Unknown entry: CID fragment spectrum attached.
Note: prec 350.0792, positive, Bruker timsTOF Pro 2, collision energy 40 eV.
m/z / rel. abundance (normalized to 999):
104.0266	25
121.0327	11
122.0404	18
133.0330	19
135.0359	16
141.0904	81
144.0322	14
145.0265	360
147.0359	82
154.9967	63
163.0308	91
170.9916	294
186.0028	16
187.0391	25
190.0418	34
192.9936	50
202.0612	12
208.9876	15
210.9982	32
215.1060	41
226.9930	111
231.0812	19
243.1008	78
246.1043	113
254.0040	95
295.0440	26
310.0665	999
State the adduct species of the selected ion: [M+H]+
Anyone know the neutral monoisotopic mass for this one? 349.0708
What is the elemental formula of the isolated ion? C13H15F3N3O3S+
For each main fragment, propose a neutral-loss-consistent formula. 310.0665 C13H13FN3O3S+, 254.0040 C9H5FN3O3S+, 192.9936 C7H4F3OS+, 170.9916 C7H4FO2S+, 145.0265 C7H4F3+
Formula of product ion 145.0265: C7H4F3+
The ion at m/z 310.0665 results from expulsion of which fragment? F2H2
Which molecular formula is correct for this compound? C13H14F3N3O3S
Structural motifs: aniline nitrogen, sulfonamide, benzene ring, trifluoromethyl
Structure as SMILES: CC(C)(C)c1nc(NS(=O)(=O)c2ccccc2C(F)(F)F)no1
